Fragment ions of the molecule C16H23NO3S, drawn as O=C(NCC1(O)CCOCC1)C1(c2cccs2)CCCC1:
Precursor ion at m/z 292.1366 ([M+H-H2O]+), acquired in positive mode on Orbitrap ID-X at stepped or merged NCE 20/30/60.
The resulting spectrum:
      M/Z   rel_int
-------------------
  67.0539        32
  69.0695         5
  96.0805         4
  97.0103        56
  97.0645        38
 134.9785         3
 151.0575       100
 152.9891         5
 196.0792         6
 262.1264        11
 292.1369        68
